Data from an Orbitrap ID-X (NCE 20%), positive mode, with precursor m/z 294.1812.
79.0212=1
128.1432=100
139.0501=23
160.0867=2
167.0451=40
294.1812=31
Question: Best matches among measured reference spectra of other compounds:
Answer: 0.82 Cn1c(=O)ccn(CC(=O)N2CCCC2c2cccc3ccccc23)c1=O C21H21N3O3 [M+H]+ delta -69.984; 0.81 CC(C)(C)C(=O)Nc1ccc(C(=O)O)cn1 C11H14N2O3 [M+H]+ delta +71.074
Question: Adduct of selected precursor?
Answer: [M+H]+
Question: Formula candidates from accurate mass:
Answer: C15H23N3O3 (-0.1 ppm), C13H25F2N3S (+0.7 ppm), C10H24ClN7O (+2.9 ppm), C9H24N7O2P (+3.5 ppm), C12H24FN3O4 (-4.0 ppm); 6 CHNOPSFCl formulas within 5 ppm
Question: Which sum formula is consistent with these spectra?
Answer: C15H23N3O3
Question: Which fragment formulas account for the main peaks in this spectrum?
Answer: 167.0451 C7H7N2O3+; 139.0501 C6H7N2O2+; 128.1432 C8H18N+
Question: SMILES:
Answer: Cc1[nH]c(=O)[nH]c(=O)c1CC(=O)N1CC(C)CCCC1C
